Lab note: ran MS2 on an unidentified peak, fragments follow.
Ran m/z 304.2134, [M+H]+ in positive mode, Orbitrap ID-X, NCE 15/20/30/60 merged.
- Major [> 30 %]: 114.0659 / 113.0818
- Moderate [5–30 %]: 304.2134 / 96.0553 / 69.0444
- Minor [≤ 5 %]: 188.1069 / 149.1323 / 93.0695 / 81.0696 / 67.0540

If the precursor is [M+H]+, then M = 304.2134 - 1.0073 = 303.2061 Da.
Candidates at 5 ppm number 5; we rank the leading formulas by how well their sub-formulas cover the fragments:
C16H25N5O +0.7 ppm, 100%
C13H26FN5O2 -3.1 ppm, 99%
C14H30N3O2P -4.8 ppm, 48%
Record: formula C16H25N5O; mass accuracy +0.7 ppm; RDBE 7; chosen by fragment support.
What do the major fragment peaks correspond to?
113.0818 C4H9N4+, loss of C12H17NO
96.0553 C4H6N3+, loss of C12H20N2O
69.0444 C3H5N2+, loss of C13H21N3O
Proposed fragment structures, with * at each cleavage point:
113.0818 *NCc1ncn(C)n1
96.0553 *Cc1ncn(C)n1
Structure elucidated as Cn1cnc(CNC(=O)NCC2C3CC4CC(C3)CC2C4)n1; its formula is C16H25N5O.
